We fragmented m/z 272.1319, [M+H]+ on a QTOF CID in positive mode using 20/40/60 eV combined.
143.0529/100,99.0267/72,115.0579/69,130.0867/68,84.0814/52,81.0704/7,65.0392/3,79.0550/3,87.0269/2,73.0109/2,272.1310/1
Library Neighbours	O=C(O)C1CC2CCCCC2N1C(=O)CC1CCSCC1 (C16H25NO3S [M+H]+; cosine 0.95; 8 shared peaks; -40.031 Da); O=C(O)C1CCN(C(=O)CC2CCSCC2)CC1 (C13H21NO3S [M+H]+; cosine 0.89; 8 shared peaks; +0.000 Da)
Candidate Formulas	C13H21NO3S (+1.5 ppm), C13H19ClFN3 (-2.0 ppm), C8H16F3N5O2 (-3.6 ppm), C9H20F2N3O2P (-5.5 ppm); 16 CHNOPSFCl formulas within 10 ppm
Formula	C13H21NO3S
Fragments	143.0529 C7H11OS+, 130.0867 C6H12NO2+, 115.0579 C6H11S+, 99.0267 C5H7S+, 84.0814 C5H10N+
Diagnostic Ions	84.0814 = tetrahydropyridinium (piperidine type)
Smiles	O=C(O)C1CCCCN1C(=O)CC1CCSCC1
